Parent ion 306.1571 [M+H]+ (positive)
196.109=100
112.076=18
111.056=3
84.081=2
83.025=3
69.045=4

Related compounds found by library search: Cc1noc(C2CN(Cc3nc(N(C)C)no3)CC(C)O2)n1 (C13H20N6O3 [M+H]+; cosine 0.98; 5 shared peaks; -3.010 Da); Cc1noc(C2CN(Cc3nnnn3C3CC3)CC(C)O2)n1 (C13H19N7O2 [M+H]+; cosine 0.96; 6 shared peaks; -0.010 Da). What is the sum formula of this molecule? C14H19N5O3. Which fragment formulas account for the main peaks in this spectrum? 196.109 C9H14N3O2+; 112.076 C6H10NO+; 111.056 C5H7N2O+; 83.025 C3H3N2O+; 69.045 C3H5N2+. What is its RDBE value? 8. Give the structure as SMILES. N1(Cc2nc(C3CC3)no2)CC(C)OC(c2nc(C)no2)C1. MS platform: Bruker timsTOF Pro 2. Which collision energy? stepped 20/40/60 eV.
